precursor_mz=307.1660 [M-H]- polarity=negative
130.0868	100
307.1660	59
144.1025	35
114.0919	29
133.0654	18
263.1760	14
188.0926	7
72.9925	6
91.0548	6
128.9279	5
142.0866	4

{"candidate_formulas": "C16H24N2O4 (-1.1 ppm), C16H30ClFS (-2.6 ppm), C9H24N8O2S (-3.3 ppm); 11 CHNOPSFCl formulas within 5 ppm", "formula": "C16H24N2O4", "fragments": "144.1025 C7H14NO2-, 130.0868 C6H12NO2-, 114.0919 C6H12NO-", "np_class": "Amino acids and Peptides; Small peptides; Dipeptides", "name": "Bestatin", "smiles": "OC(C(=O)NC(CC(C)C)C(=O)O)C(N)Cc1ccccc1", "main_family": "Streptomycetaceae", "instrument": "Orbitrap ID-X", "collision_energy": "NCE 30%"}
